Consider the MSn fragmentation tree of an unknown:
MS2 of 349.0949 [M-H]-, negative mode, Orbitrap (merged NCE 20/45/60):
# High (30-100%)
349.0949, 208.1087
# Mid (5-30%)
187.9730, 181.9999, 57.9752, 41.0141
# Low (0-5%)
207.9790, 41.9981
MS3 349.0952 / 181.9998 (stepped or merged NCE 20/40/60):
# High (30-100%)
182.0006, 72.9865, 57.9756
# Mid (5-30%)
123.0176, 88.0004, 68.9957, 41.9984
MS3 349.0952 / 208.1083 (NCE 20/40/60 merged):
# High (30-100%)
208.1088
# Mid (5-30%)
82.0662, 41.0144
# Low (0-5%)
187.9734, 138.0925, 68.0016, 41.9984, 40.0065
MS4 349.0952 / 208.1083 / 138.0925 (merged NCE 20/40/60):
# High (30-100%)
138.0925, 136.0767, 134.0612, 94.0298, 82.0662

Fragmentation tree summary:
C13H16F3N4O2S-, minus C9H13NO2 gives C4H3F3N3S-
Q: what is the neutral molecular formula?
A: C13H17F3N4O2S
Q: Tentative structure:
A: O=C(Nc1nnc(CC(F)(F)F)s1)N1CCCC1C1CCCO1
